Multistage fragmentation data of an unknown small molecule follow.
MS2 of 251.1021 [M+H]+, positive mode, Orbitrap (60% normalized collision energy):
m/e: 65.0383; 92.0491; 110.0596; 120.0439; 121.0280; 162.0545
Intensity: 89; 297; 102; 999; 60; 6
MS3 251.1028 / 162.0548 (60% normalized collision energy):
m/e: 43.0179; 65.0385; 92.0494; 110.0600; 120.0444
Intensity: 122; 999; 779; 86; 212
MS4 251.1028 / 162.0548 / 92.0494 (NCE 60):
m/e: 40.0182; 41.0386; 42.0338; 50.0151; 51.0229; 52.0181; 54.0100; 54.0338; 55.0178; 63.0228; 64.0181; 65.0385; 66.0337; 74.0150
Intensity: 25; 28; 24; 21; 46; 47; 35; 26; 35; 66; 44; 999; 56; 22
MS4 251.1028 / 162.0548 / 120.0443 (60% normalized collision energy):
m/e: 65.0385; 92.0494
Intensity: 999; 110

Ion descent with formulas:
C12H15N2O4+, minus C3H7NO2 gives C9H8NO2+, minus C3H2O2 gives C6H6N+
C12H15N2O4+, minus C3H7NO2 gives C9H8NO2+, minus C2H2O gives C7H6NO+
Molecular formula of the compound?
C12H14N2O4
Structure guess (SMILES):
N(C(C)=O)c1ccc(C(=O)N(C)CC(=O)O)cc1
